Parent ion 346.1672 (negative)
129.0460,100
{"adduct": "[M-H]-", "formula": "C20H21N5O", "precursor_ion": "C20H20N5O-", "smiles": "c1cc(-n2cnnn2)ccc1CC(=O)N1CCc2ccccc2C1CC", "instrument": "Orbitrap ID-X", "collision_energy": "NCE 60"}
